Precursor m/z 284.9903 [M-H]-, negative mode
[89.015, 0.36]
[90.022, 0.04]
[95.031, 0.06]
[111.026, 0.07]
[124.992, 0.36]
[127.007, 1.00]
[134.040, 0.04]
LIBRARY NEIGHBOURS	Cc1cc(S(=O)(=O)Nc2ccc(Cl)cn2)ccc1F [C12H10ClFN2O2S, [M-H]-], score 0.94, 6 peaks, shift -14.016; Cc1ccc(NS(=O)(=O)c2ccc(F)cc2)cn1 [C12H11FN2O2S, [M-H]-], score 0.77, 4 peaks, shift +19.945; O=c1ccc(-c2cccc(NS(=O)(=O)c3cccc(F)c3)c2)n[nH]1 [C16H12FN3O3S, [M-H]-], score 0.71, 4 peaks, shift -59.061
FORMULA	C11H8ClFN2O2S
SMILES	O=S(=O)(Nc1ccc(Cl)cn1)c1ccc(F)cc1
INSTRUMENT	Bruker timsTOF Pro 2
COLLISION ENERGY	60 eV
CCS	156.6
